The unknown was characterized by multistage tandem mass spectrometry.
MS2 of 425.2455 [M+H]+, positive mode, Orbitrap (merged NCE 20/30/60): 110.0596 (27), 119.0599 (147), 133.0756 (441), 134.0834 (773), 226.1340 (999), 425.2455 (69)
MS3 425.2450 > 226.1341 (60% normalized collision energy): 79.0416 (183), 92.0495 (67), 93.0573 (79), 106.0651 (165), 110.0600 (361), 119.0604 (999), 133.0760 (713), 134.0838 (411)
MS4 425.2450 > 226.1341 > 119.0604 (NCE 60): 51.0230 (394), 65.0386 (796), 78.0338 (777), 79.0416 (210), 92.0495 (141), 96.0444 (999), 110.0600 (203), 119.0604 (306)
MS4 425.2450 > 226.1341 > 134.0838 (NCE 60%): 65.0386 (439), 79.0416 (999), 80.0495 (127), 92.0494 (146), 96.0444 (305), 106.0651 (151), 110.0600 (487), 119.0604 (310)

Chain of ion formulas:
C26H29N6+ -(C12H13N3)-> C14H16N3+ -(C7H9N)-> C7H7N2+
C26H29N6+ -(C12H13N3)-> C14H16N3+ -(C6H6N)-> C8H10N2+
- MolecularFormula: C26H28N6
- Compound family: 2-pyridylmethylamines
- What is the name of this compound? TPEN
- SMILES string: c1cccc(CN(CCN(Cc2ccccn2)Cc2ccccn2)Cc2ccccn2)n1
